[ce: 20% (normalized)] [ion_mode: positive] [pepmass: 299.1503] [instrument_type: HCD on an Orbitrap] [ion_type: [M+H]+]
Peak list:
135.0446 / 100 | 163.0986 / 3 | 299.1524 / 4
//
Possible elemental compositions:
C16H18N4O2 (+0.2 ppm), C8H20ClFN8O (-0.8 ppm), C12H23FO7 (+0.8 ppm), C13H27FO2S2 (-2.1 ppm); 14 CHNOPSFCl formulas within 5 ppm
MolecularFormula:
C16H18N4O2
Precursor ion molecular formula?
C16H19N4O2+
What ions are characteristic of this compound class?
135.0446 = methylenedioxybenzyl or methoxybenzoyl
Which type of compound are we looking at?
Organoheterocyclic compounds > Diazinanes > Piperazines
Give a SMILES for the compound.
c1cnc(N2CCN(Cc3ccc4c(c3)OCO4)CC2)nc1
Name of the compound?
piribedil
